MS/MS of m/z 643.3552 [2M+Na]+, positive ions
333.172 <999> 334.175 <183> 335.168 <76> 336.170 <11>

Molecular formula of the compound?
C15H26N4OS
Instrument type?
Bruker timsTOF Pro 2
CE:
40 eV
CCS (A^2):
260.4
